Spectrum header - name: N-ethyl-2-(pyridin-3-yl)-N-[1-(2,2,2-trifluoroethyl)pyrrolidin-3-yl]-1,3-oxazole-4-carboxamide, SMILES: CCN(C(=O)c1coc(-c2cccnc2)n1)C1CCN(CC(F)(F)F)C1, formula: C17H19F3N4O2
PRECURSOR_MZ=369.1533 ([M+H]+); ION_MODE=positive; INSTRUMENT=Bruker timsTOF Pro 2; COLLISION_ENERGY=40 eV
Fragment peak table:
83.010 (4, C2H2F3+), 110.021 (40, C3H3F3N+), 112.037 (5, C3H5F3N+), 117.045 (8, C7H5N2+), 150.053 (6, C6H7F3N+), 152.069 (100, C6H9F3N+), 173.035 (28, C9H5N2O2+), 218.093 (3, C11H12N3O2+)
CCS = 183.8
